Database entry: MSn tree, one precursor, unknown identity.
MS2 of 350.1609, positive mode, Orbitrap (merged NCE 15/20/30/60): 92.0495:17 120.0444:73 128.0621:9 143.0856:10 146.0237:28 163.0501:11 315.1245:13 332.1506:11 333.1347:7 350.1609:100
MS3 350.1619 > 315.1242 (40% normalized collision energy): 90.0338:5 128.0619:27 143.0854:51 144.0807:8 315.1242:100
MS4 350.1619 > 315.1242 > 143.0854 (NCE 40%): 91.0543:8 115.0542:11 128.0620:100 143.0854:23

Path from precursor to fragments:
C19H20N5O2+ -(H5NO)-> C19H15N4O+
1. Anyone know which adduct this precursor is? [M+H]+
2. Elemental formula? C19H19N5O2
3. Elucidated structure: Cc1cc(C)cc(-c2cc(NC(=O)c3ccc(NC(N)=O)cc3)n[nH]2)c1
